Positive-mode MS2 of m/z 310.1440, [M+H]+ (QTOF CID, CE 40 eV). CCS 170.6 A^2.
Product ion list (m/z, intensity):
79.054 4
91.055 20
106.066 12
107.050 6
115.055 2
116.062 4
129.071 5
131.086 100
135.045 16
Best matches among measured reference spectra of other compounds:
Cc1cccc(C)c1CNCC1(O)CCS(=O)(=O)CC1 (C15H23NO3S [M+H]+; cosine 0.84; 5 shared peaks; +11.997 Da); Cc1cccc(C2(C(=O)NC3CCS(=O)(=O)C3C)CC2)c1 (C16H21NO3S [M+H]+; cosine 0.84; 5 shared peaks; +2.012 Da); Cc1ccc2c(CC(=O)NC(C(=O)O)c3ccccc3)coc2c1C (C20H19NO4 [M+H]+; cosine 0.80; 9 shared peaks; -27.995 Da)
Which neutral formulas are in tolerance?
C10H21FN5O3P (+0.4 ppm), C19H19NO3 (+0.7 ppm), C12H25ClN3O2P (-1.8 ppm); 32 CHNOPSFCl formulas within 10 ppm
Q: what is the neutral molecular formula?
C19H19NO3
What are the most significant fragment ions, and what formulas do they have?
135.045 C8H7O2+; 131.086 C10H11+; 129.071 C10H9+; 116.062 C9H8+; 107.050 C7H7O+; 106.066 C7H8N+; 91.055 C7H7+; 79.054 C6H7+
Degrees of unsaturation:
11
Structure, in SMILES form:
O=C(NC(C(=O)O)c1ccccc1)C1CCc2ccccc2C1
